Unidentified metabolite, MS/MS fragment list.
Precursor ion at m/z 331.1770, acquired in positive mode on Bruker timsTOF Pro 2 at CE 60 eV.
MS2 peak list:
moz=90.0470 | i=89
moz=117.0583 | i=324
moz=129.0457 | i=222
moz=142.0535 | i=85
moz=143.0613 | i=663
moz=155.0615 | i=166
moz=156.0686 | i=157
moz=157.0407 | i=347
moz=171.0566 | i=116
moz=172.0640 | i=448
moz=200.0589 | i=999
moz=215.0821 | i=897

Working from [M+H]+: M = 331.1770 - 1.0073 = 330.1697 Da.
formula_candidates=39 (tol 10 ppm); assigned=C17H22N4O3; error=+1.6 ppm; rdbe=9
What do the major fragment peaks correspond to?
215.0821 C12H11N2O2+, loss of C5H12N2O
200.0589 C11H8N2O2+, loss of C6H15N2O
172.0640 C10H8N2O+, loss of C7H15N2O2
155.0615 C10H7N2+, loss of C7H16N2O3
143.0613 C9H7N2+, loss of C8H16N2O3
Suggested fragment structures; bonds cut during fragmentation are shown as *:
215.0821 *C(=O)c1ccn(-c2cc(C)ccc2OC)n1
155.0615 *c1ccn(-c2cc(C)ccc2*)n1
So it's COc1ccc(C)cc1-n1ccc(C(=O)NCCC(=O)N(C)C)n1, which fits C17H22N4O3.
